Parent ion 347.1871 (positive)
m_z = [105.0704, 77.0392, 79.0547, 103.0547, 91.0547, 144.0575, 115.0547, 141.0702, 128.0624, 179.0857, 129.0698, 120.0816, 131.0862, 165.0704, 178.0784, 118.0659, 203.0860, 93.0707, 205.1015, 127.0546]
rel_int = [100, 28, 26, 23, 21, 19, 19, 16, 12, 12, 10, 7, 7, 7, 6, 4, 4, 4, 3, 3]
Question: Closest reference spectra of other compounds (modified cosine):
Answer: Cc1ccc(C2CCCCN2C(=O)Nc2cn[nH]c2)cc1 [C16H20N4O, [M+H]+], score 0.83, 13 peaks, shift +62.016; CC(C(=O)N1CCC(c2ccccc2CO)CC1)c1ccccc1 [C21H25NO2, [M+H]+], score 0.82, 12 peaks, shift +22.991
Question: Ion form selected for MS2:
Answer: [M+H]+
Question: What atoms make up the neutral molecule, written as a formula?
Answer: C21H22N4O
Question: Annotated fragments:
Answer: 105.0704 C8H9+; 79.0547 C6H7+; 77.0392 C6H5+
Question: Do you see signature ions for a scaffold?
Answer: 91.0547 = benzyl/tropylium, 77.0392 = phenyl
Question: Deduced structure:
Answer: Cc1ccccc1C1CC1C(=O)NCc1cccc(Cn2cncn2)c1
Question: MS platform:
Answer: Bruker timsTOF Pro 2
Question: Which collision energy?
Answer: 60 eV
Question: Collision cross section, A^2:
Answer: 181.8
